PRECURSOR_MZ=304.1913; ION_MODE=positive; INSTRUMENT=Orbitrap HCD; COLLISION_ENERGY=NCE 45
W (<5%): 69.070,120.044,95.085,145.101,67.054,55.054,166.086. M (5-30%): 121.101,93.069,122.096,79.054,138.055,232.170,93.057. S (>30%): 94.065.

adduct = [M+H]+
neutral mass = 303.1834
fragments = 232.170 C15H22NO+; 138.055 C7H8NO2+; 122.096 C8H12N+; 121.101 C9H13+; 94.065 C6H8N+; 93.069 C7H9+; 93.057 C6H7N+; 79.054 C6H7+
formula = C18H25NO3
rdbe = 7
groups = ester; amide; benzene ring
smiles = CCOC(=O)c1ccc(NC(=O)CCC2CCCCC2)cc1
